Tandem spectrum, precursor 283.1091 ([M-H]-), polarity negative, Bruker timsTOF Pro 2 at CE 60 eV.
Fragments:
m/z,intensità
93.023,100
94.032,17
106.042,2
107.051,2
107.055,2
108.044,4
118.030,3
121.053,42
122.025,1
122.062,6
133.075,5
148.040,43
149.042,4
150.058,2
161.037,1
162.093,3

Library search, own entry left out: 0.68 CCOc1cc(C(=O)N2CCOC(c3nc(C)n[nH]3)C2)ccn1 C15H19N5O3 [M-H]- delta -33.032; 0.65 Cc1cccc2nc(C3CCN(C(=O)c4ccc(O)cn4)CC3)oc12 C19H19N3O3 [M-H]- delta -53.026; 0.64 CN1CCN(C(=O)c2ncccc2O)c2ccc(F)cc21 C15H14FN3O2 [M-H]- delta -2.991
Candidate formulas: C16H16N2O3 (+1.0 ppm), C14H21O4P (-4.8 ppm), C11H22FO5P (-8.8 ppm), C9H21N2O6P (+9.3 ppm); 32 CHNOPSFCl formulas within 10 ppm
Determine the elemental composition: C16H16N2O3
Fragment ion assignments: 162.093 C10H12NO-; 148.040 C8H6NO2-; 122.062 C7H8NO-; 121.053 C7H7NO-; 93.023 C5H3NO-
Structural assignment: Cc1ccc2c(c1)OC(C)CN2C(=O)c1cc[nH]c(=O)c1
